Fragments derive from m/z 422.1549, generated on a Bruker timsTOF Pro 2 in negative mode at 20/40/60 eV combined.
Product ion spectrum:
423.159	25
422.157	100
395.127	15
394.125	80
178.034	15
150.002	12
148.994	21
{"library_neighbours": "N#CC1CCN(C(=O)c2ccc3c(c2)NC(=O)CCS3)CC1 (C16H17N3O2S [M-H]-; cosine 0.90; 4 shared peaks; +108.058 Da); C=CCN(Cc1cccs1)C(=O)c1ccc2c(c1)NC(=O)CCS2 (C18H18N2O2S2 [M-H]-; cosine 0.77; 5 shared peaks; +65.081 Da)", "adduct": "[M-H]-", "neutral_mass": "423.1617", "candidate_formulas": "C23H25N3O3S (+1.2 ppm), C14H30N7O2PS2 (-4.3 ppm), C12H31ClFN7O2S2 (-7.4 ppm); 157 CHNOPSFCl formulas within 10 ppm", "formula": "C23H25N3O3S", "smiles": "O=C1CCSc2ccc(C(=O)NCc3ccc(C(=O)N4CCCCC4)cc3)cc2N1"}
